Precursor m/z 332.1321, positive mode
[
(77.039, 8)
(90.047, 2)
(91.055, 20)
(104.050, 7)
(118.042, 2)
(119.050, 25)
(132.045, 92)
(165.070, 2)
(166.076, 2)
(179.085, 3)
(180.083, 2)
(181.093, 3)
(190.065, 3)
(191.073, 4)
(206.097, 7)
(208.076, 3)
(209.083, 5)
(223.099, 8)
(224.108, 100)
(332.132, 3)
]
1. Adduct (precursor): [M+H]+
2. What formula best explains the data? C18H21NO3S
3. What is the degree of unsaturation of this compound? 9
4. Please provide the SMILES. c1ccc(CS(=O)CCOC)cc1NC(=O)c1cccc(C)c1
5. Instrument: Bruker timsTOF Pro 2
6. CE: stepped 20/40/60 eV
7. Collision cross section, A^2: 180.5
